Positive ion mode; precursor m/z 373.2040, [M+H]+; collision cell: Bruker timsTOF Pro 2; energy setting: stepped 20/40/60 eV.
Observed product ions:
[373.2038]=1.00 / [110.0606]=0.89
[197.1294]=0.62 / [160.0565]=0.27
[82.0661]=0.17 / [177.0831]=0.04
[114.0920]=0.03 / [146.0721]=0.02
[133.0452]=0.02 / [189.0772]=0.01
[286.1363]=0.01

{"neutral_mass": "372.1962", "precursor_ion": "C20H26FN4O2+", "fragments": "197.1294 C10H17N2O2+, 177.0831 C10H10FN2+, 160.0565 C10H7FN+, 114.0920 C6H12NO+, 110.0606 C6H8NO+, 82.0661 C5H8N+", "formula": "C20H25FN4O2", "rdbe": "10", "groups": "lactam, secondary amine, tertiary amine, benzene ring, pyridine, morpholine, aryl fluoride", "smiles": "O=C1CC(NCc2cc(F)cc3cccnc23)CN1CCN1CCOCC1"}
